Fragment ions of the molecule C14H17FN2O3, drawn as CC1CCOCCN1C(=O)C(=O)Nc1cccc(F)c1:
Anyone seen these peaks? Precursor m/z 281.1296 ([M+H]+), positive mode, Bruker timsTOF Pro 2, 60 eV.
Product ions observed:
83.0296 100
95.0297 86 C6H4F+
110.0399 47 C6H5FN+
74.0166 34
83.0391 32
112.0573 21 C6H7FN+
75.0236 20
76.0250 15
